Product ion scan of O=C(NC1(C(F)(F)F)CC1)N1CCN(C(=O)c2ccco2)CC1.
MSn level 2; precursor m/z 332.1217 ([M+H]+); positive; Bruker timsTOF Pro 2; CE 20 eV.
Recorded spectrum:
95.013 , 0.592 C5H3O2+
138.055 , 0.101 C7H8NO2+
139.051 , 0.183
181.098 , 0.836
207.077 , 1.000 C10H11N2O3+
332.123 , 0.132 C14H17F3N3O3+
CCS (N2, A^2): 164.8
